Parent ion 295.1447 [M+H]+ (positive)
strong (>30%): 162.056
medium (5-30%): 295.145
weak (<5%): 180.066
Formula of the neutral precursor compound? C18H18N2O2. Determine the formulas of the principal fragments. 162.056 C9H8NO2+. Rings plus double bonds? 11. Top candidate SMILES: CC1CN(C(=O)c2cccn(C3CC3)c2=O)c2ccccc21. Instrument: Bruker timsTOF Pro 2. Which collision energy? 20 eV. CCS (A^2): 168.8.
